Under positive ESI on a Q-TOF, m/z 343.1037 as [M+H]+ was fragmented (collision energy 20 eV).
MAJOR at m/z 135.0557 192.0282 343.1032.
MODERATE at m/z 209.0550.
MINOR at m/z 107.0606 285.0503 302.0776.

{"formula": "C17H15FN4OS", "smiles": "Cc1ncc(C(=O)NCc2nc(-c3ccccc3F)cs2)c(C)n1", "name": "N-{[4-(2-fluorophenyl)-1,3-thiazol-2-yl]methyl}-2,4-dimethylpyrimidine-5-carboxamide"}
